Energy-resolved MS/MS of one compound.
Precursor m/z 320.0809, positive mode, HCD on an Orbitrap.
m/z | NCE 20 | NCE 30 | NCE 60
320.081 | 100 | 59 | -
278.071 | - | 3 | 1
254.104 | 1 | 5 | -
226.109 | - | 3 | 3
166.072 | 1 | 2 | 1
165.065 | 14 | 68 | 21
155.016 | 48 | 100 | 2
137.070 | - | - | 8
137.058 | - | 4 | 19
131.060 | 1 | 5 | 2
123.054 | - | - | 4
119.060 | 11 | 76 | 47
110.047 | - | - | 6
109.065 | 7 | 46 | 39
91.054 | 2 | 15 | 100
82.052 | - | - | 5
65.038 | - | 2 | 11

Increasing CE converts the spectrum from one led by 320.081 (C13H14N5O3S+) to one led by 91.054 (C7H7+).
Adduct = [M+H]+
Fragments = 165.065 C6H7N5O+; 155.016 C7H7O2S+; 91.054 C7H7+
Formula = C13H13N5O3S
Smiles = Cc1ccc(S(=O)(=O)Nc2nc3nc(C)cc(=O)n3[nH]2)cc1
